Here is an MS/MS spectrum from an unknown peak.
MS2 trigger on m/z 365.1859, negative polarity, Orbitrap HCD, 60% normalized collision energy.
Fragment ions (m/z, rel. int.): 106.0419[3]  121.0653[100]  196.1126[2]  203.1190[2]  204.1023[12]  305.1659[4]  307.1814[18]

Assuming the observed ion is [M-H]-, M is 365.1859 + 1.0073 = 366.1932 Da.
Candidates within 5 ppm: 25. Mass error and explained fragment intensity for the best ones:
C16H27N6O2P -0.4 ppm, 100%
C17H27ClN6O -0.8 ppm, 100%
C15H23FN8O2 +1.0 ppm, 100%
C12H24F2N8O3 -2.1 ppm, 92%
C22H26N2O3 -3.2 ppm, 100%
Rather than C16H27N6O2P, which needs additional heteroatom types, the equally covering C22H26N2O3 is selected (-3.2 ppm, RDBE 11).
Fragment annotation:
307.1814 C20H23N2O-, loss of C2H2O2
305.1659 C20H21N2O-, loss of C2H4O2
121.0653 C8H9O-, loss of C14H16N2O2
106.0419 C7H6O-, loss of C15H19N2O2
Annotation: CCc1cccc(OCC(=O)Nc2cccc(C(=O)N3CCCCC3)c2)c1, C22H26N2O3
